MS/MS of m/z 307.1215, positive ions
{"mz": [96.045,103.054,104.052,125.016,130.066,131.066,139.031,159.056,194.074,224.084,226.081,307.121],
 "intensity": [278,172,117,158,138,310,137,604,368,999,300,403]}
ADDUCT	[M+H]+
CANDIDATE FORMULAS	C9H19ClN8S (+0.1 ppm), C13H22O6S (+1.7 ppm), C16H19ClN2O2 (+2.3 ppm), C14H18N4O2S (-2.7 ppm), C11H21F3O4S (+9.7 ppm); 44 CHNOPSFCl formulas within 10 ppm
FORMULA	C16H19ClN2O2
GROUPS	tertiary amine, benzene ring, morpholine, aryl chloride
SMILES	Cc1cnc(CN2CC(c3cccc(Cl)c3)OCC2C)o1
INSTRUMENT	Bruker timsTOF Pro 2
COLLISION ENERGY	20/40/60 eV combined
CCS	174.0
